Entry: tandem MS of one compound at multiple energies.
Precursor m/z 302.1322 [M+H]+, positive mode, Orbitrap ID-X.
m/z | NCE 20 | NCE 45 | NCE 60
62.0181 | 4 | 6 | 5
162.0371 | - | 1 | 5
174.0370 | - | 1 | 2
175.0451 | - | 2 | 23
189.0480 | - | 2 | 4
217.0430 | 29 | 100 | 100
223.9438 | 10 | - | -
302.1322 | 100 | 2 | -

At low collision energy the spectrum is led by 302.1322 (C16H20N3OS+); at high energy, 217.0430 (C11H9N2OS+) takes over.
Formula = C16H19N3OS
Smiles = O=C(NCc1ccnc(-c2ccsc2)c1)NC1CCCC1
